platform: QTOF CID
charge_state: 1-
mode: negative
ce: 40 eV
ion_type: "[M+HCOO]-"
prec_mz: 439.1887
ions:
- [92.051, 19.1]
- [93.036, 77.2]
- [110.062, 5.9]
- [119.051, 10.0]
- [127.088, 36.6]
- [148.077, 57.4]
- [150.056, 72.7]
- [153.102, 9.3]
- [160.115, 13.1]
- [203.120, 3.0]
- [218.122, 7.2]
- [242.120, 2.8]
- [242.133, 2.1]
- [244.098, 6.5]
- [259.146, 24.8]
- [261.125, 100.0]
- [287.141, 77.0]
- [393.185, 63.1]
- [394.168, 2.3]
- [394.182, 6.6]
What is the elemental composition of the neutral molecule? C23H26N2O4. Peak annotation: 393.185 C23H25N2O4-; 287.141 C16H19N2O3-; 261.125 C14H17N2O3-; 150.056 C8H8NO2-; 93.036 C6H5O-. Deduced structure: O=C(NC1COc2ccccc2C1)C1CCN(C(=O)COc2ccccc2)CC1. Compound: N-(3,4-dihydro-2H-1-benzopyran-3-yl)-1-(2-phenoxyacetyl)piperidine-4-carboxamide.
